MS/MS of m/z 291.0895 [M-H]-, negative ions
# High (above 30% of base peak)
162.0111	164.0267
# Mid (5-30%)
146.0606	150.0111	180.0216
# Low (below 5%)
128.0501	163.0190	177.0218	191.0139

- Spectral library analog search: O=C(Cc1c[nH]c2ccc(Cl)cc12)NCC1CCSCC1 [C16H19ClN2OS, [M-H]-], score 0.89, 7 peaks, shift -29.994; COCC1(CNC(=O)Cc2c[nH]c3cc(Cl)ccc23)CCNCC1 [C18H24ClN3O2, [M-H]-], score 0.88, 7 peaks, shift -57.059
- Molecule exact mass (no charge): 292.0979
- What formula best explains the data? C15H17ClN2O2
- Assign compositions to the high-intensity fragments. 164.0267 C9H7ClN-; 162.0111 C9H5ClN-; 150.0111 C8H5ClN-; 128.0501 C9H6N-
- Sum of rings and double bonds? 8
- Assigned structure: O=C(Cc1c[nH]c2cc(Cl)ccc12)NCC1CCOC1
- MS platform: Orbitrap ID-X
- Collision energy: NCE 60
